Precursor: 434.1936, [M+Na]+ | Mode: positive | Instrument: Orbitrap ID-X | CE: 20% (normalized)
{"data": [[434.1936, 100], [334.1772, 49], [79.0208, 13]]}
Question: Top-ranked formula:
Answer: C24H29NO5
Question: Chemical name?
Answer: Sacubitril
Question: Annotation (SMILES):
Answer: CCOC(=O)C(C)CC(Cc1ccc(-c2ccccc2)cc1)NC(=O)CCC(=O)O
